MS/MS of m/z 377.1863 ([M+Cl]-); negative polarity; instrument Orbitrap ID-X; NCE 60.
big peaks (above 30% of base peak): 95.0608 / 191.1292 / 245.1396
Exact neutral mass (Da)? 342.2168
Predicted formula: C18H26N6O
Contained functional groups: amide; piperidine; pyrazole
Inferred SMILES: C1CC1c1nc(C2CCCN(C(=O)CCn3nc(C)cc3C)C2)n[nH]1
Proper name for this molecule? 1-[3-(5-CYCLOPROPYL-4H-1,2,4-TRIAZOL-3-YL)PIPERIDIN-1-YL]-3-(3,5-DIMETHYL-1H-PYRAZOL-1-YL)PROPAN-1-ONE
